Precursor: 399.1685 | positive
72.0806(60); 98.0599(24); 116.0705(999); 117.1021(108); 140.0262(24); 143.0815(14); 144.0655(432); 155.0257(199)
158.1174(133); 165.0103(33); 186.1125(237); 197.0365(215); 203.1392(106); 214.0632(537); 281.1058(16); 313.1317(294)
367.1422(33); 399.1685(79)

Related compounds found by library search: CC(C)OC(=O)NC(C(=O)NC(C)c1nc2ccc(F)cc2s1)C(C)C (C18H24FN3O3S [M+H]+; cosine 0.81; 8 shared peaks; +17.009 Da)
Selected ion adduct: [M+H]+
Formula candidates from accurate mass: C19H27ClN2O5 (+0.9 ppm), C11H24F5N6O2P (-1.6 ppm), C19H23N6O2P (-2.0 ppm), C13H27F5N4S2 (+3.8 ppm); 60 CHNOPSFCl formulas within 5 ppm
Identify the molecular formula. C19H27ClN2O5
Interpreted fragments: 214.0632 C10H13ClNO2+; 144.0655 C6H10NO3+; 116.0705 C5H10NO2+
Deduced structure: COC(=O)CC(NC(=O)C(NC(=O)OC(C)C)C(C)C)c1ccc(Cl)cc1
Common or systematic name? (S,S)-Valifenalate
Instrument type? Orbitrap ID-X
Energy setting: 15% (normalized)
